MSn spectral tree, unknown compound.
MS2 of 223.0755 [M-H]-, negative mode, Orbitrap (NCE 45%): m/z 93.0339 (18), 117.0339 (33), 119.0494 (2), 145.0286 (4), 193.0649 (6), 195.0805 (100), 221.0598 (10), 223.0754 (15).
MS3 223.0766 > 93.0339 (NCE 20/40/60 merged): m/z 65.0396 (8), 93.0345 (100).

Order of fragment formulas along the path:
C15H11O2- -(C9H6O)-> C6H5O-
Question: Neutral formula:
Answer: C15H12O2
Question: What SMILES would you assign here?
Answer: O=C(C=Cc1ccccc1O)c1ccccc1
Question: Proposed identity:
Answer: 2-Hydroxychalcone
